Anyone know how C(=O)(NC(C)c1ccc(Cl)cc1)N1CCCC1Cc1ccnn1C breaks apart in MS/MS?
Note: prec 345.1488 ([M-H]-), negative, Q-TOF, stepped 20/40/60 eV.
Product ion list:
large (30-100%): 345.1488 [C18H22ClN4O-], 197.0489 [C9H10ClN2O-] | medium (5-30%): 164.9980, 110.9991 [C6H4Cl-]
